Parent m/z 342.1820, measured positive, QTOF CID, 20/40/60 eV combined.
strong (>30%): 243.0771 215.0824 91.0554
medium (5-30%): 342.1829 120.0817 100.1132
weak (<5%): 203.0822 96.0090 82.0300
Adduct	[M+H]+
Formula	C19H23N3O3
Smiles	CC1CCN(C(=O)Cn2c(=O)ccn(Cc3ccccc3)c2=O)CC1
